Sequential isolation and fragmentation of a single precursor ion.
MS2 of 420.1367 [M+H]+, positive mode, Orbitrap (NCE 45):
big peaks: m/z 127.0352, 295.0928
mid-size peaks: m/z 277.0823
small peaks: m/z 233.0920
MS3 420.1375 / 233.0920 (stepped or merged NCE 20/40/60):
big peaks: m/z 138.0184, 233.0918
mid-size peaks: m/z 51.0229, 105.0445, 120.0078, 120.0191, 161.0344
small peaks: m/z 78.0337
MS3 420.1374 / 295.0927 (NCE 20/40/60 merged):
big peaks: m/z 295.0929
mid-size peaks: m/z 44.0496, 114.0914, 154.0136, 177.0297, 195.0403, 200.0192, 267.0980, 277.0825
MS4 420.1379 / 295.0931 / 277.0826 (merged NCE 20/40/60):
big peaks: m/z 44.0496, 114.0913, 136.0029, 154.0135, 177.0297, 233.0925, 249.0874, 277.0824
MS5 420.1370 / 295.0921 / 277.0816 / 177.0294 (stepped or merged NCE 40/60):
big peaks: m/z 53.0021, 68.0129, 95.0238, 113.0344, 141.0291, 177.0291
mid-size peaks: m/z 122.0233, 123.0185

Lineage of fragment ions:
C20H20F2N3O5+, minus C8H7F2NO2 gives C12H13N2O3+
1. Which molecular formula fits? C20H19F2N3O5
2. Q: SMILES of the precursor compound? CC1CCOC2Cn3cc(C(=O)NCc4ccc(F)cc4F)c(=O)c(O)c3C(=O)N12
3. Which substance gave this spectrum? Dolutegravir
